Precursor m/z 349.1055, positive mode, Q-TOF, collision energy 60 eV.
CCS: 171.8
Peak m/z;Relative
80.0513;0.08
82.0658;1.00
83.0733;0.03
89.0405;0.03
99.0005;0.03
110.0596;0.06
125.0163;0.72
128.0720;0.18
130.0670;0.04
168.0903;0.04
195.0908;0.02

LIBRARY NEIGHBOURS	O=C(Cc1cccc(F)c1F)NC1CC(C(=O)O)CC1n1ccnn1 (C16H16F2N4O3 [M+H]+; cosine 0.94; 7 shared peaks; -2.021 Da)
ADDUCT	[M+H]+
FORMULA	C16H17ClN4O3
FRAGMENTS	128.0720 C6H10NO2+, 125.0163 C7H6Cl+, 110.0596 C6H8NO+, 82.0658 C5H8N+, 80.0513 C5H6N+
DIAGNOSTIC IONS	125.0163 = chlorobenzyl
GROUPS	carboxylic acid; amide; benzene ring; aryl chloride
SMILES	O=C(Cc1ccc(Cl)cc1)NC1CC(C(=O)O)CC1n1ccnn1
NAME	(3R,4S)-3-[2-(4-chlorophenyl)acetamido]-4-(1H-1,2,3-triazol-1-yl)cyclopentane-1-carboxylic acid
